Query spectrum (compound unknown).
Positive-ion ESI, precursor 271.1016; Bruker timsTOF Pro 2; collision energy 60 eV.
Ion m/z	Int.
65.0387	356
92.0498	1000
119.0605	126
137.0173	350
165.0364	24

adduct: [M+H]+
formula: C14H14N4S
smiles: CCc1cc2c(NCc3cccnc3)ncnc2s1
